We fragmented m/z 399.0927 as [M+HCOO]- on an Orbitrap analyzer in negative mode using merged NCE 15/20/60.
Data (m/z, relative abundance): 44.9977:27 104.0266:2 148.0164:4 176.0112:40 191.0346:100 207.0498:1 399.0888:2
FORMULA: C16H18O9
CLASS: Coumarins and derivatives / Coumarin glycosides
SMILES: COc1cc2ccc(=O)oc2cc1OC1OC(CO)C(O)C(O)C1O
NAME: Scopolin
